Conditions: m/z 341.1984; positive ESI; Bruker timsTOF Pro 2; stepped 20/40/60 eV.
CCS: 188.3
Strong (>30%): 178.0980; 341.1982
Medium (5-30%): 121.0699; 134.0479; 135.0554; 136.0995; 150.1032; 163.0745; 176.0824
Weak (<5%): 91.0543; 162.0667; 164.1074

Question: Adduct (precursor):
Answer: [M+H]+
Question: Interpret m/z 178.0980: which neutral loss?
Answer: C10H13NO
Question: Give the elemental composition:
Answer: C19H24N4O2
Question: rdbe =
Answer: 10
Question: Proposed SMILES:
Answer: COc1ccccc1C1CC1NC(=O)NCc1ccnc(N(C)C)c1
